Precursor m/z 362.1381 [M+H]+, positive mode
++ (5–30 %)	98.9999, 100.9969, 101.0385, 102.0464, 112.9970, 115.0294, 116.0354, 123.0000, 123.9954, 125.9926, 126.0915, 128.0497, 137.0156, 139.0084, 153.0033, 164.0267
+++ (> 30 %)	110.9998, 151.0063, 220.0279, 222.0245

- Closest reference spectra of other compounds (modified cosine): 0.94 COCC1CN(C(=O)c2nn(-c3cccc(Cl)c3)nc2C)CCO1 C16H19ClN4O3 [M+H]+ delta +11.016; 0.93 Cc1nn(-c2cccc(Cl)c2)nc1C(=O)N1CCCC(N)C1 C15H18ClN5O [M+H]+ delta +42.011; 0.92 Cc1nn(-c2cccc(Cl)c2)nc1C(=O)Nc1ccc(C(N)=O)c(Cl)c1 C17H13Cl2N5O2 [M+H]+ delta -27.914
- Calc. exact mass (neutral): 361.1306
- Which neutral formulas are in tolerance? C17H20ClN5O2 (+0.8 ppm), C14H21ClFN5O3 (-2.4 ppm), C11H20F4N5O2P (+4.8 ppm), C13H26F2NO4PS (+5.5 ppm), C16H21F2NO6 (-7.9 ppm); 83 CHNOPSFCl formulas within 10 ppm
- So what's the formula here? C17H20ClN5O2
- Ion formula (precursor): C17H21ClN5O2+
- Assign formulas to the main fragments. 220.0279 C10H7ClN3O+; 126.0915 C7H12NO+; 110.9998 C6H4Cl+
- What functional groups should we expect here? amide; tertiary amine; benzene ring; morpholine; pyrrolidine; aryl chloride
- Proposed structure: Cc1nn(-c2cccc(Cl)c2)nc1C(=O)N1CC2OCCN(C)C2C1
- Which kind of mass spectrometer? Bruker timsTOF Pro 2
- Energy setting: 60 eV
- Collision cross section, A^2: 194.8
